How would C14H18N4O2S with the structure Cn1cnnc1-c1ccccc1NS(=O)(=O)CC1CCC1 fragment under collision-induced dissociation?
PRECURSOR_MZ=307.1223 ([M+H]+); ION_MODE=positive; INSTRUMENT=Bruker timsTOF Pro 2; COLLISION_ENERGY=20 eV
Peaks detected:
Tall (>30%): 174.0903, 175.0983, 307.1233
Medium (5-30%): 173.0828
Collision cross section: 169.7
